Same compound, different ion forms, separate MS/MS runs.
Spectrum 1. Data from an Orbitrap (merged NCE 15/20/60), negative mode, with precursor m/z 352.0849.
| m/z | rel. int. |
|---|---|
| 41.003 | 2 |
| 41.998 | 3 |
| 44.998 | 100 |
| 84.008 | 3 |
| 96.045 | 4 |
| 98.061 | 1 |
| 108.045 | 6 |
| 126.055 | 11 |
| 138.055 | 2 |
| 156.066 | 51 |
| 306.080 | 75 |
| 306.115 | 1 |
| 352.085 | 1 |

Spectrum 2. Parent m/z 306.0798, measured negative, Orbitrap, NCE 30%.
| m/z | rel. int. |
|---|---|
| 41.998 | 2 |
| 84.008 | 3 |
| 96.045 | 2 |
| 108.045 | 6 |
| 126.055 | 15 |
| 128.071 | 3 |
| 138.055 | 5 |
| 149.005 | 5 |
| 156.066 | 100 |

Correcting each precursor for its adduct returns 307.0867 from 352.0849 as [M+HCOO]-, 307.0871 from 306.0798 as [M-H]-.
formula: C15H17NO4S
fragments: from the [M+HCOO]- precursor, 306.080 C15H16NO4S-; 156.066 C7H10NO3-; 126.055 C6H8NO2-; 108.045 C6H6NO-; 96.045 C5H6NO-
smiles: O=C(NCC(O)c1ccc(-c2cccs2)o1)C1CCOC1
name: N-{2-hydroxy-2-[5-(thiophen-2-yl)furan-2-yl]ethyl}oxolane-3-carboxamide
